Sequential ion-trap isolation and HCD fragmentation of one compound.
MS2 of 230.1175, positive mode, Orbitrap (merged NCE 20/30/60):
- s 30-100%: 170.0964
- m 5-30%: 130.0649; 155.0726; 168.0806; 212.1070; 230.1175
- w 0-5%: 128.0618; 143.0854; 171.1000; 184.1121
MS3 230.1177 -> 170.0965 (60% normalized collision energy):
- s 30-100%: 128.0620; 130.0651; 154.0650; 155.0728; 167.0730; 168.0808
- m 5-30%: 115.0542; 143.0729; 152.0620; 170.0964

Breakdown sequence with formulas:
C14H16NO2+ -(C2H4O2)-> C12H12N+
adduct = [M+H]+
formula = C14H15NO2
smiles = O=C(O)CC1CCCc2c1[nH]c1ccccc21
